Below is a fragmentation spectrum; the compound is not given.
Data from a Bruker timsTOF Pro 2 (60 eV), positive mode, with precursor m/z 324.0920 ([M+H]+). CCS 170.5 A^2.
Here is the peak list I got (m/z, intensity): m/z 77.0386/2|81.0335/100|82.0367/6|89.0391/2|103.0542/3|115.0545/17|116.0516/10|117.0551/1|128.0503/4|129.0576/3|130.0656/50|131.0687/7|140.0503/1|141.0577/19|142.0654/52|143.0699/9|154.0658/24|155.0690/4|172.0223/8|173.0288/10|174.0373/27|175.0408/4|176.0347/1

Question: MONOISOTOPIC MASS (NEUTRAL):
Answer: 323.0841
Question: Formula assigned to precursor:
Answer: C16H14N5OS+
Question: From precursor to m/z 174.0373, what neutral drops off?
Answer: C6H6N4O
Question: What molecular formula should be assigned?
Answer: C16H13N5OS
Question: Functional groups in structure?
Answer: thioether; benzene ring; pyridine; furan
Question: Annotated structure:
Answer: c12ncccc1cccc2CSc1nnnn1Cc1ccco1
